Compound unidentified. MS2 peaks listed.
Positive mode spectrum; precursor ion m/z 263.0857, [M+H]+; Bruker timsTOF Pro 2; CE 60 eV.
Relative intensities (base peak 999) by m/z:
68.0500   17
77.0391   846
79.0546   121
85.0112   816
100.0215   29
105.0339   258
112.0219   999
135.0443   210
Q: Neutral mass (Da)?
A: 262.0776
Q: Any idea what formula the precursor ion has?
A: C13H15N2O2S+
Q: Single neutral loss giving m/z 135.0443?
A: C5H8N2S
Q: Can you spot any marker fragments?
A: 77.0391 = phenyl
Q: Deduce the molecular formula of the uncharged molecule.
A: C13H14N2O2S
Q: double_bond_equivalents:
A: 8
Q: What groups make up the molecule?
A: secondary amine, benzene ring, thiazole
Q: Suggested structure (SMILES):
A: Cc1ncsc1CNCc1cccc2c1OCO2
